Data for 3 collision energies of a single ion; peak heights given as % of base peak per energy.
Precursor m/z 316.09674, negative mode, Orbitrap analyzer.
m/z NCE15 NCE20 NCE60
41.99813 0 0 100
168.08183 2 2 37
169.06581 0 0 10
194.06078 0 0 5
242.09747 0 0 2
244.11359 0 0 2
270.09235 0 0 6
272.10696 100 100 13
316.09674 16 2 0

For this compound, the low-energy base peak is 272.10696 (C19H14NO-) and the high-energy base peak is 41.99813 (CNO-).
Adduct: [M-H]-
Formula: C20H15NO3
Smiles: O=C(O)c1ccccc1C(=O)Nc1ccc(-c2ccccc2)cc1
Name: Kartogenin
